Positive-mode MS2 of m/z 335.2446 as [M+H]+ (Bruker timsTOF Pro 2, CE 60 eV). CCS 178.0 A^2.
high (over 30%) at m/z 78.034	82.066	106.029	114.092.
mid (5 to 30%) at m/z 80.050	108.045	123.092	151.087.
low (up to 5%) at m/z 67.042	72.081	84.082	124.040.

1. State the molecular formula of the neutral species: C18H30N4O2
2. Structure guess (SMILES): O=C(c1ccc(CN2CC(OC)CC2CN2CCCC2)[nH]1)N(C)C
